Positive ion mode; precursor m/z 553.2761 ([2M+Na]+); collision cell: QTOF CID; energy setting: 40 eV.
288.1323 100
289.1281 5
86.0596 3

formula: C13H19N3O3
fragments: 288.1323 C13H19N3NaO3+; 86.0596 C4H8NO+
groups: amide, morpholine
smiles: CC(C)c1nc(C2COCCN2C(=O)C2CC2)no1
